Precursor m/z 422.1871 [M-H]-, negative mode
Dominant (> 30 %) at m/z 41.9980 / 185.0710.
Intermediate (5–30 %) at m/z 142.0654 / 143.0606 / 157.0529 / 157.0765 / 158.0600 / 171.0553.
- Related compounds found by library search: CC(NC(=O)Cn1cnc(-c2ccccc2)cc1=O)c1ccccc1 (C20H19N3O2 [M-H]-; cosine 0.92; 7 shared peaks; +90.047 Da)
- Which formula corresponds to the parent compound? C27H25N3O2
- Annotate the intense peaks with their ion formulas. 185.0710 C11H9N2O-; 171.0553 C10H7N2O-; 158.0600 C10H8NO-; 157.0765 C10H9N2-; 143.0606 C9H7N2-; 142.0654 C10H8N-; 41.9980 CNO-
- Which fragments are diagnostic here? 41.9980 = cyanate
- Rings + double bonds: 17
- Best-matching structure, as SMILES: c1ccccc1-c1cc(=O)n(CC(=O)NCCC(c2ccccc2)c2ccccc2)cn1
- Instrument: Orbitrap ID-X
- CE: NCE 60
